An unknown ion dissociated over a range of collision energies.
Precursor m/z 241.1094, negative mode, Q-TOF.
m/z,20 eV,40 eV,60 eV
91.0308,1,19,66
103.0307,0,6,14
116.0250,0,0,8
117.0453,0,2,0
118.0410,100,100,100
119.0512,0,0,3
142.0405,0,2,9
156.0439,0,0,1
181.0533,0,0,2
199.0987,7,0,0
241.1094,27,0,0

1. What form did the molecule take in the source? [M-H]-
2. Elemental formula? C13H14N4O
3. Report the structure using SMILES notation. N#Cc1ccc(NC2CC(=O)N(C3CC3)C2)cn1
